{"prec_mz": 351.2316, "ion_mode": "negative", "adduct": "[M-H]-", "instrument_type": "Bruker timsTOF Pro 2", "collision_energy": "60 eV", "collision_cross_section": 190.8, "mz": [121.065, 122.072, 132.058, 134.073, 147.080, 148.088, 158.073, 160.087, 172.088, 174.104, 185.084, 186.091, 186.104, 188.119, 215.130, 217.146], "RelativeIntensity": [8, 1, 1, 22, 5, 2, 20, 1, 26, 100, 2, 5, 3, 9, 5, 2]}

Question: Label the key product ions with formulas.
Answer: 188.119 C11H14N3-; 174.104 C10H12N3-; 172.088 C10H10N3-; 158.073 C9H8N3-; 134.073 C7H8N3-
Question: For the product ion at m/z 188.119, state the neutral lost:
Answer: C9H13N3
Question: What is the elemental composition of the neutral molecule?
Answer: C20H28N6
Question: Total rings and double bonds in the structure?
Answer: 10
Question: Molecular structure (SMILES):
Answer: c1cc(CN2CC(c3nc(C4CC4)n[nH]3)C(C3CC3)C2)n(CC2CC2)n1
